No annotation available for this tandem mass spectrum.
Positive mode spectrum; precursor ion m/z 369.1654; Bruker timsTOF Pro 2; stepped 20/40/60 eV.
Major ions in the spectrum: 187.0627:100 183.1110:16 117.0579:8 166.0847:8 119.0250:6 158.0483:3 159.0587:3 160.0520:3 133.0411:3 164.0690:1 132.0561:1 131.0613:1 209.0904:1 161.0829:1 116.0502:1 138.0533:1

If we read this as [M+H]+, the neutral should be 369.1654 - 1.0073 = 368.1581 Da.
Of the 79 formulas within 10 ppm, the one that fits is C16H19F3N6O (+2.4 ppm, RDBE 9).
Working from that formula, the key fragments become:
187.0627 C9H7N4O+, loss of C7H13F3N2
183.1110 C7H14F3N2+, loss of C9H6N4O
166.0847 C7H11F3N+, loss of C9H9N5O
119.0250 C6H3N2O+, loss of C10H17F3N4
Product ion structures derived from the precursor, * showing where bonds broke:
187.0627 *C(=O)Nc1ccc(-n2cccn2)nc1
183.1110 *NCC1CCN(CC(F)(F)F)C1
166.0847 *CC1CCN(CC(F)(F)F)C1
119.0250 *C(=O)Nc1ccc(*)nc1
The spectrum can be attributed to 1-[6-(1H-pyrazol-1-yl)pyridin-3-yl]-3-{[1-(2,2,2-trifluoroethyl)pyrrolidin-3-yl]methyl}urea, C16H19F3N6O, O=C(NCC1CCN(CC(F)(F)F)C1)Nc1ccc(-n2cccn2)nc1.
